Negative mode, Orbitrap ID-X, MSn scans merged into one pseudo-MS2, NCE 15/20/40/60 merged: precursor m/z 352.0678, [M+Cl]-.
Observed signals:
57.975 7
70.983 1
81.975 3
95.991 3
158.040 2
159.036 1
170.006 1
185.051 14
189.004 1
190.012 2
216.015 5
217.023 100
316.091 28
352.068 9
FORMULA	C16H16FN3OS
GROUPS	amide; benzene ring; imidazole; thiazole; aryl fluoride
SMILES	CC(C)(C)NC(=O)c1csc2nc(-c3ccc(F)cc3)cn12
